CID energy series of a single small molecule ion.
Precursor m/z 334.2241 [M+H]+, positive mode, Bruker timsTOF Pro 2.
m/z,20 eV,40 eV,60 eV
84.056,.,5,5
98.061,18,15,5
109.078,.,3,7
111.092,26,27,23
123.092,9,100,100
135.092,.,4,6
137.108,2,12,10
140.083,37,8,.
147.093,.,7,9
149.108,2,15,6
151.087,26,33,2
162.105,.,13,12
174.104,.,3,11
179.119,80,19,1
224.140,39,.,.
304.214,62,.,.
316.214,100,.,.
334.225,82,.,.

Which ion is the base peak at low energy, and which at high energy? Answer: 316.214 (C17H26N5O+) and 123.092 (C7H11N2+), respectively.
1. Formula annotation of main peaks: 316.214 C17H26N5O+; 304.214 C16H26N5O+; 224.140 C11H18N3O2+; 179.119 C10H15N2O+; 174.104 C10H12N3+; 162.105 C9H12N3+; 151.087 C8H11N2O+; 149.108 C9H13N2+
2. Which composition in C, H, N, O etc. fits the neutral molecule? C17H27N5O2
3. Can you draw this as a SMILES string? Cc1nn(C)c(C)c1C1OCCC1NCc1noc(CC(C)C)n1
